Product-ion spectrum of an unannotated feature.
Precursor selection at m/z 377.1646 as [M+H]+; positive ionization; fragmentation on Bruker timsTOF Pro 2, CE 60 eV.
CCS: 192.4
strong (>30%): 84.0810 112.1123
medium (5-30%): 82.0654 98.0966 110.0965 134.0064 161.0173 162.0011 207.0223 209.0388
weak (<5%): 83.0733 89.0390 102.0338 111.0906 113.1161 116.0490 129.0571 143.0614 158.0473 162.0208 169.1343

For [M+H]+ the neutral molecule weighs 377.1646 - 1.0073 = 376.1573.
Candidates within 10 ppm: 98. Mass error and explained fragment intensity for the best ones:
C12H23F3N4O6 +0.9 ppm, 93%
C18H24N4O3S +1.1 ppm, 96%
C12H25N8O2PS +3.8 ppm, 98%
Result: C18H24N4O3S (+1.1 ppm, RDBE 9). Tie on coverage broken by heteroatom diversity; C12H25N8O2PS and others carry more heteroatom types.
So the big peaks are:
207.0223 C9H7N2O2S+, loss of C9H18N2O
161.0173 C8H5N2S+, loss of C10H20N2O3
112.1123 C7H14N+, loss of C11H11N3O3S
98.0966 C6H12N+, loss of C12H13N3O3S
84.0810 C5H10N+, loss of C13H15N3O3S
Structural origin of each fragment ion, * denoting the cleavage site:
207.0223 *c1nccc2c(S(N)(=O)=O)cccc12
112.1123 *CC1CCCN1CC
98.0966 *C1CCCN1CC
Compound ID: N-[(1-ethylpyrrolidin-2-yl)methyl]-N-methyl-5-sulfamoylisoquinoline-1-carboxamide; molecular formula C18H24N4O3S; SMILES S(N)(=O)(=O)c1cccc2c(C(=O)N(C)CC3CCCN3CC)nccc12
